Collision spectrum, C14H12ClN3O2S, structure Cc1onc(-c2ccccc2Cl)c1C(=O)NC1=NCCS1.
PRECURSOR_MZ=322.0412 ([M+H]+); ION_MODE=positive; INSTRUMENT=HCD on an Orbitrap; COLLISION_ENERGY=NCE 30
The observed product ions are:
strong (>30%): 178.006 [C9H5ClNO+]
medium (5-30%): 103.032 [C3H7N2S+] 220.016 [C11H7ClNO2+] 304.031 [C14H11ClN3OS+] 322.042 [C14H13ClN3O2S+]
weak (<5%): 43.018 245.048
